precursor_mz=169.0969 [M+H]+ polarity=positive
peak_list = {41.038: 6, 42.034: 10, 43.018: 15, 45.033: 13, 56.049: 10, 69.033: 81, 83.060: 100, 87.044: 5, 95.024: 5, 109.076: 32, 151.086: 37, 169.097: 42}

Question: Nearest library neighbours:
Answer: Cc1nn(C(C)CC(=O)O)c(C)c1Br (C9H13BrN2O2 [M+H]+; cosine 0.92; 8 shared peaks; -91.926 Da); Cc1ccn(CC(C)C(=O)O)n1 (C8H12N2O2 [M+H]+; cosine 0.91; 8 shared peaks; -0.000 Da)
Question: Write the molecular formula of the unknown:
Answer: C8H12N2O2
Question: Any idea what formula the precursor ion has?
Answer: C8H13N2O2+
Question: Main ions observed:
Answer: 151.086 C8H11N2O+; 83.060 C4H7N2+; 69.033 C4H5O+
Question: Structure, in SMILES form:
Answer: Cc1ccn(C(C)CC(=O)O)n1
Question: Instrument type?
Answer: Orbitrap ID-X, MSn scans merged into one pseudo-MS2
Question: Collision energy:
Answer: merged NCE 20/30/40/45/60
